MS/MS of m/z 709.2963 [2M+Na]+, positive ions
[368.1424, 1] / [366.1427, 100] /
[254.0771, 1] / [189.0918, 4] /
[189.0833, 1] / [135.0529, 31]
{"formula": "C18H21N3O4", "precursor_ion": "C36H42N6NaO8+", "fragments": "366.1427 C18H21N3NaO4+; 189.0918 C12H13O2+; 135.0529 C5H8N2NaO+", "smiles": "Cc1nc(NC(=O)NC(c2ccc3c(c2)OCCO3)C2CC2)oc1C", "instrument": "Bruker timsTOF Pro 2", "collision_energy": "40 eV", "ccs": "270.8"}
